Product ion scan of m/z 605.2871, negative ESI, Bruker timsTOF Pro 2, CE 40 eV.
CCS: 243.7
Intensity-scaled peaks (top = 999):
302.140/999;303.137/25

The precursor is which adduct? [2M-H]-. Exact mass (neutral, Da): 303.1471. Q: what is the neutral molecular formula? C17H21NO4. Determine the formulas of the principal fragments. 302.140 C17H20NO4-.
